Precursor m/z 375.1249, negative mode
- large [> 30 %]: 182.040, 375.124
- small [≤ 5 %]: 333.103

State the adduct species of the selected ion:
[M-H]-
Possible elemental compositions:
C16H20N6O3S (+1.1 ppm), C12H22ClN8O2P (+7.9 ppm), C15H27F3O3S2 (-8.5 ppm); 126 CHNOPSFCl formulas within 10 ppm
What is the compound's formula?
C16H20N6O3S
Parent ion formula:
C16H19N6O3S-
For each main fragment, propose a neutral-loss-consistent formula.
182.040 C7H8N3OS-
Identify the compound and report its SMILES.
C1CN(c2nc(CC(=O)NC3CCC(c4ncno4)CC3)cs2)C(=O)N1
Which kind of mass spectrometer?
Bruker timsTOF Pro 2
Which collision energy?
stepped 20/40/60 eV
Collision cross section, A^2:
195.9
